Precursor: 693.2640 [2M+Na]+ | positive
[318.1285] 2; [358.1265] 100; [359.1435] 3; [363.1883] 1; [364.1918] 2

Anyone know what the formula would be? C17H21NO6
Exercise: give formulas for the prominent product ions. 358.1265 C17H21NNaO6+
Instrument: Bruker timsTOF Pro 2
Collision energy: 20 eV
CCS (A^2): 293.3
